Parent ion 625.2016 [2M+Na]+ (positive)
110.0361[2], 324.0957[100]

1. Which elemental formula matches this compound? C15H15N3O4
2. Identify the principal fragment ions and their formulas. 324.0957 C15H15N3NaO4+
3. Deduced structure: O=C(Nc1ncc(Oc2ccccc2)cn1)C1COCCO1
4. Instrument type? Bruker timsTOF Pro 2
5. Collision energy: 60 eV
6. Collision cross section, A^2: 248.0
